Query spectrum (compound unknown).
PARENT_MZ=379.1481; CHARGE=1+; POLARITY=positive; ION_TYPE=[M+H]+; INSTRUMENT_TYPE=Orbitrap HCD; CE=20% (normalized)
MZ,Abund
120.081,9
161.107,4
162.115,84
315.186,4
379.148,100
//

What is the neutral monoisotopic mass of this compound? 378.1413
Which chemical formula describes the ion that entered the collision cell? C19H24FN2O3S+
List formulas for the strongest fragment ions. 162.115 C10H14N2+; 161.107 C10H13N2+; 120.081 C8H10N+
Assign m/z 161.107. C10H13N2+
What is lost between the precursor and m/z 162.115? C9H10FO3S
Formula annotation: C19H23FN2O3S
In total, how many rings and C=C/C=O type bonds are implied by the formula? 9
What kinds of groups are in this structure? aniline nitrogen; sulfonamide; benzene ring; piperazine; aryl fluoride
Structural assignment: O=S(=O)(CCCOc1ccc(F)cc1)N1CCN(c2ccccc2)CC1
